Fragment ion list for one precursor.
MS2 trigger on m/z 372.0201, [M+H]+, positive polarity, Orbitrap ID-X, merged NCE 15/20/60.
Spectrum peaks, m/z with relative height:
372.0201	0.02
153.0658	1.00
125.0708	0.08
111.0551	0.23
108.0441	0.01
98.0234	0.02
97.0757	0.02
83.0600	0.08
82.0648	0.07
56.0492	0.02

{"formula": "C13H14IN3O2", "name": "N-(4-iodophenyl)-2-(3-methyl-6-oxo-4,5-dihydro-1H-pyridazin-5-yl)acetamide", "smiles": "CC1=NNC(=O)C(CC(=O)Nc2ccc(I)cc2)C1"}
